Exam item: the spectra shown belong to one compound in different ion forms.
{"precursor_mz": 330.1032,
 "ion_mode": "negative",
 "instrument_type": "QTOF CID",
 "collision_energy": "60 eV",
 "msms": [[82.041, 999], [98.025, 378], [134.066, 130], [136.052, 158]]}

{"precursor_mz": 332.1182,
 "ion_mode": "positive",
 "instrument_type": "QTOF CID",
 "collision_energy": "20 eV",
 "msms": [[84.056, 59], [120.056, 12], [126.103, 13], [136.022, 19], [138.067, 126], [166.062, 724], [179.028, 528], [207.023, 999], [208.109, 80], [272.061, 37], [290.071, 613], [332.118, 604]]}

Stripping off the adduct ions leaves 331.1105 from 330.1032 as [M-H]-, 331.1109 from 332.1182 as [M+H]+.
formula: C15H17N5O2S
fragments: from the [M-H]- precursor, 136.052 C6H6N3O-, 82.041 C3H4N3-
smiles: C(Cc1nc(-c2ccsc2)no1)C(=O)Nc1ccnn1C(C)C
